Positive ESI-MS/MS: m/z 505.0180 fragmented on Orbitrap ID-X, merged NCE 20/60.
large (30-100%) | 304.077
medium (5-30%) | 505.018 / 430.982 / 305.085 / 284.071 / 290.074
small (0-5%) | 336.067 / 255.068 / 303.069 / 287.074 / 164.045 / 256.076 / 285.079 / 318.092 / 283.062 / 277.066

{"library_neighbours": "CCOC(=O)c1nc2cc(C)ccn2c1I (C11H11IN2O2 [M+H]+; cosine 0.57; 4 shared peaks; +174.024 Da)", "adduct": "[M+H]+", "formula": "C17H15F2IN4O4", "fragments": "430.982 C14H10F2IN4O2+, 305.085 C14H11F2N4O2+", "class": "Organoheterocyclic compounds > Pyridopyrimidines > Pyrido2,3-dpyrimidines", "smiles": "c1(F)cc(I)ccc1Nc1c(F)c(=O)n(C)c2ncn(CC(O)CO)c(=O)c12"}
